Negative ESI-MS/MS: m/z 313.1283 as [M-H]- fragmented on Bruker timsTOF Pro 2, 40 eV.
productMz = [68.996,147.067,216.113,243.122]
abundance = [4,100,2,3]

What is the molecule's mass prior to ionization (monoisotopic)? 314.1354
Which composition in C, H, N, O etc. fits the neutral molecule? C14H17F3N4O
Major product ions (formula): 147.067 C7H7N4-; 68.996 CF3-
What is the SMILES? Cc1nnc(N2CCCC(O)(C(F)(F)F)CC2)c(C#N)c1C
